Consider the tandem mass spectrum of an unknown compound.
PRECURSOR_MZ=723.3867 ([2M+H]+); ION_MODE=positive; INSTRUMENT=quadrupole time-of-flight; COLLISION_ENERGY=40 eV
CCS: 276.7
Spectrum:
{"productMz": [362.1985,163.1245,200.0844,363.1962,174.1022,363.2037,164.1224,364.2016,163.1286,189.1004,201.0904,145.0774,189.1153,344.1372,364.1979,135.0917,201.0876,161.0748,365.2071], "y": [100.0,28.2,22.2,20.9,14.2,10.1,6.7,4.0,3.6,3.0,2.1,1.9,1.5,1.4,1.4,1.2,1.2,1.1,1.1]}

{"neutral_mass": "361.1903", "precursor_ion": "C42H47N10O2+", "fragments": "362.1985 C21H24N5O+, 174.1022 C10H12N3+, 163.1245 C10H15N2+", "formula": "C21H23N5O", "rdbe": "13", "groups": "aniline nitrogen; urea; benzene ring; pyrrolidine; pyrazole", "smiles": "Cc1c(NC(=O)N2CCC(Nc3ccccc3)C2)cnn1-c1ccccc1"}
